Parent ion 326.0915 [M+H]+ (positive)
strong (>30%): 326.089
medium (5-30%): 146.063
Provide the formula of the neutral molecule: C15H12ClN7
Instrument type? Orbitrap ID-X
Energy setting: NCE 20%
